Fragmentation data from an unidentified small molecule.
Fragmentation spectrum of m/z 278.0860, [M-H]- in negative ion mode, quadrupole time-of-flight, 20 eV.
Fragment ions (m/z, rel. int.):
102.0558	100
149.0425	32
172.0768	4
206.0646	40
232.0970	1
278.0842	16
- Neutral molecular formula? C14H17NO3S
- What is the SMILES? CN(CCC(=O)O)C(=O)C1SCCc2ccccc21
